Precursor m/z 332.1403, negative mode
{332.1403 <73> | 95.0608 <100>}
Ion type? [M-H]-. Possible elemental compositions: C20H19N3O2 (-0.5 ppm), C14H24ClF4NO (-2.0 ppm), C17H20FN3O3 (-3.9 ppm); 23 CHNOPSFCl formulas within 5 ppm. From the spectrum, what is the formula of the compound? C20H19N3O2. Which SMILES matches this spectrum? Cc1cccc(C(=O)Nc2ccc(C(=O)n3nc(C)cc3C)cc2)c1. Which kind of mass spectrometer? Orbitrap ID-X. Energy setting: NCE 20/45/60 merged.
